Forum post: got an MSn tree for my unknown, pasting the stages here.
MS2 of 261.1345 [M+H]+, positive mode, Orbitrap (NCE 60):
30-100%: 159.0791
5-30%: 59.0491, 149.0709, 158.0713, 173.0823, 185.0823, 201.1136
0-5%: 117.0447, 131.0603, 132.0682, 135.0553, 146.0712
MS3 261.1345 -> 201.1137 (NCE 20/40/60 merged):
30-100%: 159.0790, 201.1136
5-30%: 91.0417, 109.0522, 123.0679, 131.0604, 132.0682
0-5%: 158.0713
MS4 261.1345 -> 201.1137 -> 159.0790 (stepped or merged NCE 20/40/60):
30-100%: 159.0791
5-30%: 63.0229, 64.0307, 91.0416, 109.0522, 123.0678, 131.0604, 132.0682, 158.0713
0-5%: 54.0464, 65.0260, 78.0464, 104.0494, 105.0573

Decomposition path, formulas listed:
C13H17N4O2+ -(C2H4O2)-> C11H13N4+ -(C2H4N)-> C9H9N3+
formula: C13H16N4O2
smiles: COC(C)C(=O)NCc1ccnc(-n2ccnc2)c1
